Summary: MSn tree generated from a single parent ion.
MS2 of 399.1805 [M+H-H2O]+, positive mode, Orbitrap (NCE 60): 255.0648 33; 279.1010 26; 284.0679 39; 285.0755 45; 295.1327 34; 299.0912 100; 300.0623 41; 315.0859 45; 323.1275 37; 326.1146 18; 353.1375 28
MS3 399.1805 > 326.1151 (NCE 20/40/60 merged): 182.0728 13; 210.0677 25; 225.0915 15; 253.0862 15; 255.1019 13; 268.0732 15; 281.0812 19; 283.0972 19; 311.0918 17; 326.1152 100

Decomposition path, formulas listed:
C23H27O6+ -(C4H9O)-> C19H18O5+
What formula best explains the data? C23H28O7
Ontology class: Phenylpropanoids and polyketides > Tannins > Hydrolyzable tannins
Name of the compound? Besigomsin
Output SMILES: COc1cc2c(c(OC)c1OC)-c1c(cc3c(c1OC)OCO3)CC(C)C(C)(O)C2
Which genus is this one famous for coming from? Schisandra
